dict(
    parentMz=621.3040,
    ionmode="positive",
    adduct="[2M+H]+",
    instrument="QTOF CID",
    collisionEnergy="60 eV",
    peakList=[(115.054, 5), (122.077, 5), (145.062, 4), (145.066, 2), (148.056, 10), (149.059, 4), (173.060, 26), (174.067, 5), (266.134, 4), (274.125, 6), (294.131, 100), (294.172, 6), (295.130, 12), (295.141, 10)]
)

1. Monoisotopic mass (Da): 310.1493
2. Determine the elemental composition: C16H20F2N2O2
3. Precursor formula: C32H41F4N4O4+
4. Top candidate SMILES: c1ccc(OC)c2c1C(N)(C(=O)N1CCCC(F)(F)C1)CC2
